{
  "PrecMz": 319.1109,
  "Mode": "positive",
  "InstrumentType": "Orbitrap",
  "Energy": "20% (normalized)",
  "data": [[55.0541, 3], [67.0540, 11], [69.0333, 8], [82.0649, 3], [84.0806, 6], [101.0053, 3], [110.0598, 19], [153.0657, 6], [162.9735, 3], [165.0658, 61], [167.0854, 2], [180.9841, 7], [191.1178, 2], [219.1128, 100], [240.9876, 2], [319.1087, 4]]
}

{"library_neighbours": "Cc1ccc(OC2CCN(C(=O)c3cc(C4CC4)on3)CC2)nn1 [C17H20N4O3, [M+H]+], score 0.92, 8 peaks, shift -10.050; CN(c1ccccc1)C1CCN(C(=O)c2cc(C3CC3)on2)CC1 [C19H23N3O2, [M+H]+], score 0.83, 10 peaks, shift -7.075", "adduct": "[M+H]+", "candidate_formulas": "C16H18N2O3S (-0.6 ppm), C14H12F2N6O (-1.4 ppm), C17H19O4P (+4.8 ppm); 35 CHNOPSFCl formulas within 5 ppm", "formula": "C16H18N2O3S", "fragments": "219.1128 C12H15N2O2+, 165.0658 C8H9N2O2+, 110.0598 C6H8NO+, 69.0333 C4H5O+, 67.0540 C5H7+", "groups": "amide, piperidine, thiophene", "smiles": "O=C(c1cc(C2CC2)on1)N1CCC(Oc2ccsc2)CC1"}
